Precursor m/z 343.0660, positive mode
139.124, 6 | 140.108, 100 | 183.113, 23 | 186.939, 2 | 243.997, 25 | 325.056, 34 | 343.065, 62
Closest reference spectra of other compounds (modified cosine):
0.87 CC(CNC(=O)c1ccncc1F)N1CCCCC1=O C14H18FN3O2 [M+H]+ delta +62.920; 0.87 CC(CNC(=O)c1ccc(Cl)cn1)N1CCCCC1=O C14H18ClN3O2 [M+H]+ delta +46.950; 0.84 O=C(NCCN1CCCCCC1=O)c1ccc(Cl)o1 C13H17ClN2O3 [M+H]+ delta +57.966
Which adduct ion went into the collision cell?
[M+H]+
Determine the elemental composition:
C14H19BrN2O3
Predicted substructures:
amide; lactam; furan; aryl bromide
Enter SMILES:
Cc1cc(C(=O)NCC(C)N2CCCCC2=O)oc1Br
Compound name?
5-bromo-4-methyl-N-[2-(2-oxopiperidin-1-yl)propyl]furan-2-carboxamide
Instrument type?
Bruker timsTOF Pro 2
Collision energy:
20 eV
CCS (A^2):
173.4
